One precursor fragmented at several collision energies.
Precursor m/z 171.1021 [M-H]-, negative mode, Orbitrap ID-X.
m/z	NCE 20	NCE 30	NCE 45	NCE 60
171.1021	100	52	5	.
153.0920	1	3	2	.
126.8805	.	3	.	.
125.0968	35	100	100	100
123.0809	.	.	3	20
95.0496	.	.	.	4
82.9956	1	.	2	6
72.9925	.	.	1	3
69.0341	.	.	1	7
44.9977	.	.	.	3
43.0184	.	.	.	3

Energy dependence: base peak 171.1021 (C9H15O3-) at low CE -> 125.0968 (C8H13O-) at high CE.
- Anyone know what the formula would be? C9H16O3
- Structure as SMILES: O=C(O)C(O)CC1CCCCC1
